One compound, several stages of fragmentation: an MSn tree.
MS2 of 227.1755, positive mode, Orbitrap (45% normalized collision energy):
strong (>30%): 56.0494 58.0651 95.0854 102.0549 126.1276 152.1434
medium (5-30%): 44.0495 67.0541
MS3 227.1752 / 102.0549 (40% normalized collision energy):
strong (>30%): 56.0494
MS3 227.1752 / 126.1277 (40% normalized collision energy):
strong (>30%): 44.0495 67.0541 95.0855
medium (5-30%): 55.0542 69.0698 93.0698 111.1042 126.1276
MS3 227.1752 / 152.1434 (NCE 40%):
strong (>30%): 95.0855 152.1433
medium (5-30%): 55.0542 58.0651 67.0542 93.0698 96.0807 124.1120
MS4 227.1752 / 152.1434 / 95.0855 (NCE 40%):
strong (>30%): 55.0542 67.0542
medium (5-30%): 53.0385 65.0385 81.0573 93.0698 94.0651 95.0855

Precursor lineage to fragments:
C12H23N2O2+, minus C8H15N gives C4H8NO2+
C12H23N2O2+, minus C4H7NO2 gives C8H16N+
C12H23N2O2+, minus C2H5NO2 gives C10H18N+, minus C3H7N gives C7H11+
Q: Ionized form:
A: [M+H]+
Q: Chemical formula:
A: C12H22N2O2
Q: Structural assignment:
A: CN1CCN(CC(=O)O)C2(CCCCC2)C1
